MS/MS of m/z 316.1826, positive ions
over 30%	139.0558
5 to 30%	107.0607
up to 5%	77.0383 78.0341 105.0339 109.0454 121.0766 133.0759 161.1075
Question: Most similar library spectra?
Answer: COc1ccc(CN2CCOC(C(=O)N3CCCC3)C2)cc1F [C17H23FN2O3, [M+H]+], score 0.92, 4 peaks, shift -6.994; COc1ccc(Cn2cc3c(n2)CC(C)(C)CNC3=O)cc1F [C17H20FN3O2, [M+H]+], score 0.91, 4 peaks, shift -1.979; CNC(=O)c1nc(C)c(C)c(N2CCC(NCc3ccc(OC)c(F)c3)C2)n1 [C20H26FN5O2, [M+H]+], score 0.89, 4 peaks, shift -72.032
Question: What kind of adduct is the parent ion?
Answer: [M+H]+
Question: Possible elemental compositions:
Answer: C18H22FN3O (+2.0 ppm), C21H21N3 (+5.6 ppm), C13H28F2NO3P (-6.9 ppm), C13H25N5O2S (+7.7 ppm), C15H26FN3OS (-8.7 ppm); 22 CHNOPSFCl formulas within 10 ppm
Question: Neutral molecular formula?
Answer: C18H22FN3O
Question: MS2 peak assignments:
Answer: 139.0558 C8H8FO+, 107.0607 C6H7N2+, 105.0339 C7H5O+, 77.0383 C6H5+
Question: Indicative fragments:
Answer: 77.0383 = phenyl
Question: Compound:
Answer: N-[(3-fluoro-4-methoxyphenyl)methyl]-1-(pyridin-2-yl)piperidin-4-amine
Question: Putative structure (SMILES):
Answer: COc1ccc(CNC2CCN(c3ccccn3)CC2)cc1F
Question: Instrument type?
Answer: Bruker timsTOF Pro 2
Question: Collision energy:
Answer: 40 eV
Question: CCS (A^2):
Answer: 173.2
